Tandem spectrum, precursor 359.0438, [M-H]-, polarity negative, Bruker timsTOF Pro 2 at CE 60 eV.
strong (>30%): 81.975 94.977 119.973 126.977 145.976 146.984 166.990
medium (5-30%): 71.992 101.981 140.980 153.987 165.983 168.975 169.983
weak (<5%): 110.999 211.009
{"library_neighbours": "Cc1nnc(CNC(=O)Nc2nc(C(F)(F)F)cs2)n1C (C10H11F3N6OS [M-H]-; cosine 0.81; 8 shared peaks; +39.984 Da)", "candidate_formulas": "C14H17Cl2F3O3 (+1.1 ppm), C11H14F2O11 (+1.8 ppm), C13H11F3N4O3S (+1.9 ppm), C12H17N4O3PS2 (+8.6 ppm); 158 CHNOPSFCl formulas within 10 ppm", "formula": "C13H11F3N4O3S", "fragments": "145.976 C4F2N2S-; 126.977 C4FN2S-; 81.975 C3NS-", "groups": "amide; methoxy; pyridine; thiazole; trifluoromethyl", "smiles": "COc1ncccc1CNC(=O)C(=O)Nc1nc(C(F)(F)F)cs1"}
